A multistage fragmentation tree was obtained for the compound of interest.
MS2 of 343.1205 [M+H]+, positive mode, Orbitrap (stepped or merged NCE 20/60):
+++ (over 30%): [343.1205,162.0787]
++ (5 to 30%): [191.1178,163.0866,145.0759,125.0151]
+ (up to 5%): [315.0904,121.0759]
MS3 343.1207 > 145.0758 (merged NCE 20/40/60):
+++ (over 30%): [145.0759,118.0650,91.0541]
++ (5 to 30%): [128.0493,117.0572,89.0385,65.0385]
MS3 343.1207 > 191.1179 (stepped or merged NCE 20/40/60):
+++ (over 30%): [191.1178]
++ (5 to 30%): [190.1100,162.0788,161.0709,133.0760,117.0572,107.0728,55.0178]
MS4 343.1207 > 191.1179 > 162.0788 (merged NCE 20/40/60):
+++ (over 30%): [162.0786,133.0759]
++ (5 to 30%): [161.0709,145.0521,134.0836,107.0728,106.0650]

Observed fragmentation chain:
C19H20ClN2O2+ -(C10H11ClO2)-> C9H9N2+
C19H20ClN2O2+ -(C8H5ClO)-> C11H15N2O+ -(C2H5)-> C9H10N2O+
Q: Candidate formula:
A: C19H19ClN2O2
Q: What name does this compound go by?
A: 2-(2-chlorophenyl)-N-(1-ethyl-2-oxo-1,2,3,4-tetrahydroquinolin-6-yl)acetamide
Q: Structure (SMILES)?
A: CCN1C(=O)CCc2cc(NC(=O)Cc3ccccc3Cl)ccc21
